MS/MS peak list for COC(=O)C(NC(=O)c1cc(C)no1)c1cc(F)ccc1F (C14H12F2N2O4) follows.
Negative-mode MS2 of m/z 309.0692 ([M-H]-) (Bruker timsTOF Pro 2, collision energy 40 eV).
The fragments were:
93.0144; 243 C6H2F-,
111.0121; 64,
113.0199; 241 C6H3F2-,
118.0078; 123,
120.0258; 423 C7H3FN-,
120.0320; 88,
131.0173; 557,
138.0159; 395 C7H2F2N-,
151.0238; 999 C8H3F2N-,
206.0409; 90,
211.0076; 397,
250.0312; 117 C12H6F2NO3-
